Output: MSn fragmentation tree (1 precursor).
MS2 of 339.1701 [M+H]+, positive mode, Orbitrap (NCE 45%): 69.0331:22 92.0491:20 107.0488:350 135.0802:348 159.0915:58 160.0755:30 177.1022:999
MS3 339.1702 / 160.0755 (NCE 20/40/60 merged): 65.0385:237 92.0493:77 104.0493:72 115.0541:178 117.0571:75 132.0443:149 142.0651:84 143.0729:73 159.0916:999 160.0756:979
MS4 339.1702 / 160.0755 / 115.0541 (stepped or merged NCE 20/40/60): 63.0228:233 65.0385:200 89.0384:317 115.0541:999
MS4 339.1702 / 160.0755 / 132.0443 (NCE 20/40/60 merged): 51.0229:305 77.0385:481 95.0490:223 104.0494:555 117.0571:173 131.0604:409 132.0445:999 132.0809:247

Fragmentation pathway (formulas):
C20H23N2O3+, minus C10H13NO2 gives C10H10NO+, minus CH3NO gives C9H7+
C20H23N2O3+, minus C10H13NO2 gives C10H10NO+, minus C2H4 gives C8H6NO+
Neutral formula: C20H22N2O3
Structure, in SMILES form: c1cc(CC(=O)Nc2cccc(N3CCCC3=O)c2)ccc1OCC
